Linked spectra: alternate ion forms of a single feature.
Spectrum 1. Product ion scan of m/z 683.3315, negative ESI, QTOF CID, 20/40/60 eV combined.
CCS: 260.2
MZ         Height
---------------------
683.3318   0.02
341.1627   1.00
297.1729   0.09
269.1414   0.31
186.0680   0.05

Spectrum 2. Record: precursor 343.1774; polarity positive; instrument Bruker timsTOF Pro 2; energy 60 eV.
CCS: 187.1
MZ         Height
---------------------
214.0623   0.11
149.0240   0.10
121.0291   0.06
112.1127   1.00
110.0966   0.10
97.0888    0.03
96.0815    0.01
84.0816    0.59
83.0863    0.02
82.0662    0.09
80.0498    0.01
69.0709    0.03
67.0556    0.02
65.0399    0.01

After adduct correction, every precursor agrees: 342.1694 from 683.3315 as [2M-H]-, 342.1701 from 343.1774 as [M+H]+.
Which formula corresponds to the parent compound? C18H22N4O3. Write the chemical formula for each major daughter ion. from the [M+H]+ precursor, 214.0623 C11H8N3O2+; 149.0240 C8H5O3+; 112.1127 C7H14N+; 110.0966 C7H12N+; 84.0816 C5H10N+. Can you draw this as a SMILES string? CCN1CCC(n2nccc2NC(=O)c2cccc(C(=O)O)c2)CC1.
